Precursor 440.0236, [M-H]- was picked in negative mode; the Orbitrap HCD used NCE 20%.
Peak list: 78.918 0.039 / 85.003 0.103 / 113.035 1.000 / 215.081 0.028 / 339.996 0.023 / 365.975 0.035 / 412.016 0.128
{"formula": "C20H16BrN3O4", "smiles": "c1(Br)cccc(N2C(=O)C3C(C(=O)OCC)=NNC3(c3ccccc3)C2=O)c1"}
